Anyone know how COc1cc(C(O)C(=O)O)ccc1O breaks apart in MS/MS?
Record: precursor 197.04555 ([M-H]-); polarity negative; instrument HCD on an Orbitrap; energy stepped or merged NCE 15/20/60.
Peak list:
136.01599;0.04
137.02390;1.00
138.03178;0.17
153.05522;0.03
197.04490;0.95
